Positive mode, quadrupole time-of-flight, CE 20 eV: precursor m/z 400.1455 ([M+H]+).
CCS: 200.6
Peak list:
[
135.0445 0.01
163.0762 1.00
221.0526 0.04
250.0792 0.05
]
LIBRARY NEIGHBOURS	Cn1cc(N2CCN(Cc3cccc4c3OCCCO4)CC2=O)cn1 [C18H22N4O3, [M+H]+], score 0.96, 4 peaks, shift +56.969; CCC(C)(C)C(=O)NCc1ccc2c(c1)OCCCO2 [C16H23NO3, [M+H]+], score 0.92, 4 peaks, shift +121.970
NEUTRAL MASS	399.1394
CANDIDATE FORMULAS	C14H16F3N9O2 (+0.8 ppm), C21H19F2N3O3 (-3.1 ppm), C18H23ClFN3O4 (+5.3 ppm); 134 CHNOPSFCl formulas within 10 ppm
FORMULA	C21H19F2N3O3
FRAGMENTS	250.0792 C12H10F2N3O+, 221.0526 C11H7F2N2O+
RDBE	13
SMILES	Cc1cc(C(=O)NCc2ccc3c(c2)OCCCO3)nn1-c1c(F)cccc1F
